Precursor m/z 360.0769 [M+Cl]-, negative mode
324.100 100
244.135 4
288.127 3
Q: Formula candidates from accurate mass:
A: C16H20ClNO4 (-1.8 ppm), C11H16N7O3P (+7.0 ppm), C12H24ClN3OS2 (+7.9 ppm), C14H17ClFN5O (-9.4 ppm); 54 CHNOPSFCl formulas within 10 ppm
Q: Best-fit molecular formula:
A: C16H20ClNO4
Q: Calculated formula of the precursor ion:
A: C16H20Cl2NO4-
Q: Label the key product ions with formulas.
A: 324.100 C16H19ClNO4-, 288.127 C16H18NO4-, 244.135 C15H18NO2-
Q: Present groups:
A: carboxylic acid; amide; benzene ring; aryl chloride
Q: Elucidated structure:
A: CCC(NC(=O)C1(c2ccccc2Cl)CCOCC1)C(=O)O
Q: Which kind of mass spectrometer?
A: Bruker timsTOF Pro 2
Q: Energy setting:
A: 20 eV
